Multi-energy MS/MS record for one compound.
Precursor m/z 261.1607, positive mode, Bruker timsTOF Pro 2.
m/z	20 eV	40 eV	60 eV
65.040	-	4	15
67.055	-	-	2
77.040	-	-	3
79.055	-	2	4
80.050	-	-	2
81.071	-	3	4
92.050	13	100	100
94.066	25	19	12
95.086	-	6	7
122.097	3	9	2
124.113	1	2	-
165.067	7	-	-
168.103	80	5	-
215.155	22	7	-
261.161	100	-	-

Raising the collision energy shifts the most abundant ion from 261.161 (C15H21N2O2+) to 92.050 (C6H6N+).
Q: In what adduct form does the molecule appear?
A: [M+H]+
Q: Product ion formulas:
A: 215.155 C14H19N2+; 168.103 C9H14NO2+; 94.066 C6H8N+; 92.050 C6H6N+; 65.040 C5H5+
Q: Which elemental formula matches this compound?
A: C15H20N2O2
Q: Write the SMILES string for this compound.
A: O=C(O)C1CC2CCCCC2N1Cc1cccnc1
